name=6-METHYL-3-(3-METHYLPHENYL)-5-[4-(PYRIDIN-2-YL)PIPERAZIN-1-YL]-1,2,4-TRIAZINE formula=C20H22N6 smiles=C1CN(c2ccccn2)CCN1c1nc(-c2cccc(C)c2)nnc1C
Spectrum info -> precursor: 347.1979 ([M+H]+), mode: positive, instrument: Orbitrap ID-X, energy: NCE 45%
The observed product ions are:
+++ (above 30% of base peak): 147.091 [C9H11N2+],227.129 [C13H15N4+] | ++ (5-30%): 148.086 [C8H10N3+],200.118 | + (below 5%): 121.076 [C7H9N2+],347.198 [C20H23N6+]
